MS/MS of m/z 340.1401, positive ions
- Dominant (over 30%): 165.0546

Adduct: [M+H]+. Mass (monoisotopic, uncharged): 339.1331. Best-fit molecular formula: C17H17N5O3. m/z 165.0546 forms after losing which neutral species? C8H9N5. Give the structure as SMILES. COc1cccc(C(=O)Nc2ccc(C)c(-n3cnnn3)c2)c1OC. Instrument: Orbitrap ID-X. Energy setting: NCE 15.
